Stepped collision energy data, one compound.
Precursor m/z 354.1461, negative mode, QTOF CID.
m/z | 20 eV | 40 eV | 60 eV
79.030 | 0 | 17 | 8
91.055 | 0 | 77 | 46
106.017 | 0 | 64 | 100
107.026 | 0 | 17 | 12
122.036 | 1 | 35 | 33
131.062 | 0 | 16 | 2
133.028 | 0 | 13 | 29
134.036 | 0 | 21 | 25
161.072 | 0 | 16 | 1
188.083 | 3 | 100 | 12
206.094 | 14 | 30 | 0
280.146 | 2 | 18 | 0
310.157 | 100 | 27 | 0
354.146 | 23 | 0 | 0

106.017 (C5H2N2O-) becomes the base peak at high energy, while 310.157 (C18H20N3O2-) holds that role at low energy.
Adduct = [M-H]-
Fragments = 310.157 C18H20N3O2-; 280.146 C17H18N3O-; 206.094 C10H12N3O2-; 188.083 C10H10N3O-; 161.072 C9H9N2O-; 134.036 C6H4N3O-; 122.036 C5H4N3O-; 107.026 C5H3N2O-
Formula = C19H21N3O4
Smiles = O=C(O)c1cnc(C(=O)N2CCC(OCCc3ccccc3)CC2)cn1
